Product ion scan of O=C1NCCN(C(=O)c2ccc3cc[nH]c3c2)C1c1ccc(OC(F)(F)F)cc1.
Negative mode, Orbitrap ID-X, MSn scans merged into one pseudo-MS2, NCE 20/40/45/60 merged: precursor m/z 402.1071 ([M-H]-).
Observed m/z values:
|m/z (Th)|abundance|
|---|---|
|402.107|100|
|116.051|58|
|84.990|41|
|41.998|23|
|115.043|15|
|171.056|12|
|333.085|9|
|114.035|9|
|331.069|7|
|170.061|6|
|141.045|6|
|172.077|3|
